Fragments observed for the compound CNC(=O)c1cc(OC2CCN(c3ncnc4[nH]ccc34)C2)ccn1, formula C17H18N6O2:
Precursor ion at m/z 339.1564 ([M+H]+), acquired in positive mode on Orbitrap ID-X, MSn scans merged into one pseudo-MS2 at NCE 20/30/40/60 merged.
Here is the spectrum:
strong (>30%): 118.0399 [C6H4N3+] 187.0978 [C10H11N4+]
medium (5-30%): 70.0650 [C4H8N+] 159.0665 [C8H7N4+] 170.0713 [C10H8N3+] 171.0665 [C9H7N4+] 172.0744 [C9H8N4+] 339.1565 [C17H19N6O2+]
weak (<5%): 64.0181 [C4H2N+] 78.0337 [C5H4N+] 96.0443 [C5H6NO+] 112.0392 135.0552 [C7H7N2O+] 136.0505
